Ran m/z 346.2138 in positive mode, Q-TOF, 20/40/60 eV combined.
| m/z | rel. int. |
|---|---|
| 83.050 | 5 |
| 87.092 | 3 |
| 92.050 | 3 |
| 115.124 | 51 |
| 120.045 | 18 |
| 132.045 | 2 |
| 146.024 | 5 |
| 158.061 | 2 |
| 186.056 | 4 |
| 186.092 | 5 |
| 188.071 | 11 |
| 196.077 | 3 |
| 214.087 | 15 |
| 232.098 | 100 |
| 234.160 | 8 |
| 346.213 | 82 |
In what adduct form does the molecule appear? [M+H]+. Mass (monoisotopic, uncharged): 345.2052. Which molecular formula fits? C19H27N3O3. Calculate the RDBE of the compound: 8. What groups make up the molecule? amide, tertiary amine, benzene ring. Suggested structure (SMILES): CN1CCCN(C(=O)c2ccccc2NC(=O)C2CCOCC2)CC1. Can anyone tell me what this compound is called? N-[2-(4-methyl-1,4-diazepane-1-carbonyl)phenyl]oxane-4-carboxamide.
